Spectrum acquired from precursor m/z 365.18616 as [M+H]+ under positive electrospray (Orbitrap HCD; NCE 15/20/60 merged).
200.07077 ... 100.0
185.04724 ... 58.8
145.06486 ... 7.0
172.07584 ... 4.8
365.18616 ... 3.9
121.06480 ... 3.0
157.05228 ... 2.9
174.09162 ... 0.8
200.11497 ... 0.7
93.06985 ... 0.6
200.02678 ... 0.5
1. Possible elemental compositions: C13H26FN6O3P (+0.2 ppm), C22H24N2O3 (+0.5 ppm), C16H29ClF4O2 (-0.9 ppm), C16H30Cl2N4O (-2.2 ppm), C10H27F2N6O4P (-2.9 ppm); 30 CHNOPSFCl formulas within 5 ppm
2. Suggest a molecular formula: C22H24N2O3
3. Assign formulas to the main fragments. 200.07077 C12H10NO2+, 185.04724 C11H7NO2+, 145.06486 C10H9O+
4. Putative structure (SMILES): N(CCc1ccccc1OCC)C(=O)C=Cc1c[nH]c2c(OC)cccc12
